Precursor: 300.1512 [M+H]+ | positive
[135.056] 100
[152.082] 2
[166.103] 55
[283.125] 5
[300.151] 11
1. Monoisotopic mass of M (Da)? 299.1434
2. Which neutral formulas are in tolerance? C19H22ClN (-0.5 ppm), C11H26ClN3O2S (+1.7 ppm), C17H18FN3O (+1.8 ppm); 26 CHNOPSFCl formulas within 10 ppm
3. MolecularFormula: C17H18FN3O
4. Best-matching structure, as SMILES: O=C(NC1(Cc2ccc(F)cc2)CC1)c1n[nH]c2c1CCC2
5. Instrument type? Bruker timsTOF Pro 2
6. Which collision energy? 20 eV
7. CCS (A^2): 168.7
